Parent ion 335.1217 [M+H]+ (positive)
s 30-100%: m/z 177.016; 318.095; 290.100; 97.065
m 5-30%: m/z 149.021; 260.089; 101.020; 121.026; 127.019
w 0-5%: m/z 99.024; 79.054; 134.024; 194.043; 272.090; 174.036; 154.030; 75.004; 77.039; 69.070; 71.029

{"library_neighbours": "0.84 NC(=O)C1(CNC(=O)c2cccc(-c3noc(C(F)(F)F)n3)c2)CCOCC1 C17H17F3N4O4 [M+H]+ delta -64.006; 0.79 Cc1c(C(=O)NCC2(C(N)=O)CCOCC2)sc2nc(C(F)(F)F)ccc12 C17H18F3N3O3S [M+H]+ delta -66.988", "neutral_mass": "334.1140", "formula": "C14H17F3N2O4", "smiles": "Cc1cc(C(=O)NCC2(C(N)=O)CCOCC2)c(C(F)(F)F)o1", "name": "4-({[5-methyl-2-(trifluoromethyl)furan-3-yl]formamido}methyl)oxane-4-carboxamide", "instrument": "Bruker timsTOF Pro 2", "collision_energy": "stepped 20/40/60 eV", "ccs": "169.8"}
